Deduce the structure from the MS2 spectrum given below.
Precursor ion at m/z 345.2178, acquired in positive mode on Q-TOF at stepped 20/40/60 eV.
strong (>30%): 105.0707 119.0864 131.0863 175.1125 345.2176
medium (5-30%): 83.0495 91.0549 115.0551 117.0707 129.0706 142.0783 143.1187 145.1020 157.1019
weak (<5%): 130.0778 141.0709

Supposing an [M+H]+ ion, M works out to 345.2178 - 1.0073 = 344.2105 Da.
Formula: C20H28N2O3, +1.5 ppm, RDBE 8 (one of 27 candidates at 10 ppm).
Reading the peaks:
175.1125 C12H15O+, loss of C8H14N2O2
157.1019 C12H13+, loss of C8H16N2O3
145.1020 C11H13+, loss of C9H16N2O3
131.0863 C10H11+, loss of C10H18N2O3
119.0864 C9H11+, loss of C11H18N2O3
117.0707 C9H9+, loss of C11H20N2O3
105.0707 C8H9+, loss of C12H20N2O3
The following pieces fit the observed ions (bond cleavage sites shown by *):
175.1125 *C1(c2ccccc2C)CCOCC1
The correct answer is (4aS,7aR)-4-methyl-6-[4-(2-methylphenyl)oxane-4-carbonyl]-octahydropyrrolo[3,4-b][1,4]oxazine, C20H28N2O3, SMILES Cc1ccccc1C1(C(=O)N2CC3OCCN(C)C3C2)CCOCC1.
